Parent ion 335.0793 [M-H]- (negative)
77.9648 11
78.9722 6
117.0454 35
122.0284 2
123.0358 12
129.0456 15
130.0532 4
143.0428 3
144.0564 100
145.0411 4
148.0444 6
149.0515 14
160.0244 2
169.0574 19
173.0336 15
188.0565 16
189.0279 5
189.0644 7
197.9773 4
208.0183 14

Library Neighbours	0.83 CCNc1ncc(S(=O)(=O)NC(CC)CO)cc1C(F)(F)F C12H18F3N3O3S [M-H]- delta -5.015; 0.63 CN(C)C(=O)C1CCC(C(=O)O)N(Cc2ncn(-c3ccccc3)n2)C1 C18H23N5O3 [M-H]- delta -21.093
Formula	C12H15F3N4O2S
Smiles	CCNc1ncc(S(=O)(=O)NCC(C)C#N)cc1C(F)(F)F
Name	N-(2-cyano-2-methylethyl)-6-(ethylamino)-5-(trifluoromethyl)pyridine-3-sulfonamide
Instrument	Bruker timsTOF Pro 2
Collision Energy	60 eV
Ccs	174.3
